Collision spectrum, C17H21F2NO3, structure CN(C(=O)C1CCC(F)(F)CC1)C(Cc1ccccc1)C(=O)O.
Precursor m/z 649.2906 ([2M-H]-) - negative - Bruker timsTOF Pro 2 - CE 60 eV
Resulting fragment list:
strong (>30%): 91.0553 156.0830 188.0891
medium (5-30%): 136.0766 147.0457 168.0818 176.0888 178.0875 324.1412
weak (<5%): 103.0540 116.0515 134.0604
CCS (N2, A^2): 242.2
